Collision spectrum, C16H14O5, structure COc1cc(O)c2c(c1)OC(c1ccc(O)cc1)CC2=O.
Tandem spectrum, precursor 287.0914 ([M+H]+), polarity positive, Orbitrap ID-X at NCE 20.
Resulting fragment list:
strong (>30%): 147.044 [C9H7O2+] 167.034 [C8H7O4+] 287.092 [C16H15O5+]
medium (5-30%): 185.045
